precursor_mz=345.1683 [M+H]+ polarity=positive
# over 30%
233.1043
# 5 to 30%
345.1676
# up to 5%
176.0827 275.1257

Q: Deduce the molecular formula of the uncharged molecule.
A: C16H20N6O3
Q: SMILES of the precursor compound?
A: CC(C)c1nc(C2CCCN2c2c(C#N)c(=O)n(C)c(=O)n2C)no1
Q: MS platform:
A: Bruker timsTOF Pro 2
Q: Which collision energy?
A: 20 eV
Q: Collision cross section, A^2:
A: 179.1
